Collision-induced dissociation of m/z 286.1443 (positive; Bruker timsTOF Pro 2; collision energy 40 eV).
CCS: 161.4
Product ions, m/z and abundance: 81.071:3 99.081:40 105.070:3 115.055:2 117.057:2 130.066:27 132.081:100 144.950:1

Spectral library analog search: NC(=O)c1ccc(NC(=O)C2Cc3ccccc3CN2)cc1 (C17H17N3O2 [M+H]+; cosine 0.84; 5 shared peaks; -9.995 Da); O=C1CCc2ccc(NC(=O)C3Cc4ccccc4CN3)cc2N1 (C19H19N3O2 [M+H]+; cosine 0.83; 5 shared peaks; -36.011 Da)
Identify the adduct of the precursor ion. [M+H-NH3]+
Possible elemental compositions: C17H22N2O3 (+1.8 ppm), C15H24F2N2S (+2.5 ppm), C11H24F2N2O5 (-5.8 ppm), C15H21F3N2O (+9.8 ppm); 21 CHNOPSFCl formulas within 10 ppm
Which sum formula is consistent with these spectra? C17H22N2O3
Note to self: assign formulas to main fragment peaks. 132.081 C9H10N+; 130.066 C9H8N+; 99.081 C6H11O+
Q: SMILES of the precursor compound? CC1CC(C)C(C(=O)N2Cc3ccccc3CC2C(N)=O)O1
